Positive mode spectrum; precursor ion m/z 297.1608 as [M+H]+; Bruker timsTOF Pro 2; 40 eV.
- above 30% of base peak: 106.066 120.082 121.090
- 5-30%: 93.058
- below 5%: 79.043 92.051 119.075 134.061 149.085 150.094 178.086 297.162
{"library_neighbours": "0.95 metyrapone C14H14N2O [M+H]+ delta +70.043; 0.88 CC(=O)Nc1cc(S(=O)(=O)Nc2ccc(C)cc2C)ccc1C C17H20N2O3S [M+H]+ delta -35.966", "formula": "C18H20N2O2", "precursor_ion": "C18H21N2O2+", "fragments": "121.090 C8H11N+; 120.082 C8H10N+; 106.066 C7H8N+", "groups": "amide, methoxy, benzene ring, pyridine", "smiles": "c1cc(OC)cc2c1N(C(=O)C(C)(C)c1cccnc1)CC2", "name": "1-(5-methoxy-2,3-dihydro-1H-indol-1-yl)-2-methyl-2-(pyridin-3-yl)propan-1-one"}
